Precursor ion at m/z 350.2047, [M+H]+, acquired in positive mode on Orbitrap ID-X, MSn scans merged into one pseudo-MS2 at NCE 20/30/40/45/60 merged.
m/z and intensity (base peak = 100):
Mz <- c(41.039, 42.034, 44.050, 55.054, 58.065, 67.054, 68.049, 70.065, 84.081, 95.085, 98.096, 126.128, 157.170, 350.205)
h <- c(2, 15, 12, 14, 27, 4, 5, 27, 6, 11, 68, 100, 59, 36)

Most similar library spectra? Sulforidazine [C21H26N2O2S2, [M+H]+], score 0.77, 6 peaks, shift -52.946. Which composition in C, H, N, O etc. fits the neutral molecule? C16H26F3N3O2. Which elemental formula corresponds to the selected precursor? C16H27F3N3O2+. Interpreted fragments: 157.170 C9H21N2+; 126.128 C8H16N+; 98.096 C6H12N+; 70.065 C4H8N+; 58.065 C3H8N+; 55.054 C4H7+; 44.050 C2H6N+; 42.034 C2H4N+. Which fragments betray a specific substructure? 84.081 = tetrahydropyridinium (piperidine type). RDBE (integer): 4. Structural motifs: amide, lactam, tertiary amine, piperidine, trifluoromethyl. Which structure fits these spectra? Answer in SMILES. O=C(C1CCC(C(F)(F)F)NC1=O)N(C)CCC1CCCCN1C.
